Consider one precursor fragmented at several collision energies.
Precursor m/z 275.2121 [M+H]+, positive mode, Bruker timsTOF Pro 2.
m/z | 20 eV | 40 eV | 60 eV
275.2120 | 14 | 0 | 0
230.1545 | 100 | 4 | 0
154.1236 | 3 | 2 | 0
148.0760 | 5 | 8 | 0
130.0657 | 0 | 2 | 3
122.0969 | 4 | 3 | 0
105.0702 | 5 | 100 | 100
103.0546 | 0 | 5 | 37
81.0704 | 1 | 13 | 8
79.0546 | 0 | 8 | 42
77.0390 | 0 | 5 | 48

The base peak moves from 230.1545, C15H20NO+, at the lowest energy to 105.0702, C8H9+, at the highest.
Question: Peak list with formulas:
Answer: 230.1545 C15H20NO+; 105.0702 C8H9+; 103.0546 C8H7+; 81.0704 C6H9+; 79.0546 C6H7+; 77.0390 C6H5+
Question: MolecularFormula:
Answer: C17H26N2O
Question: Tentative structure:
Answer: CN(C)C1CCCC(C(=O)NCCc2ccccc2)C1
